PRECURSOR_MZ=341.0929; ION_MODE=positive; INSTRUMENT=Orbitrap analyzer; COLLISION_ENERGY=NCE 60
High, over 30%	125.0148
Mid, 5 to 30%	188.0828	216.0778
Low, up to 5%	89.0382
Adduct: [M+H]+
Candidate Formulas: C12H21ClN2O5S (-1.0 ppm), C20H17ClO3 (-2.9 ppm), C10H18Cl2F4N4 (+3.4 ppm), C18H16ClF3O (+4.3 ppm); 50 CHNOPSFCl formulas within 5 ppm
Formula: C20H17ClO3
Precursor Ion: C20H18ClO3+
Fragments: 216.0778 C13H12O3+; 188.0828 C12H12O2+; 125.0148 C7H6Cl+; 89.0382 C7H5+
Smiles: C1CCc2c(c(=O)oc3cc(OCc4ccccc4Cl)ccc23)C1
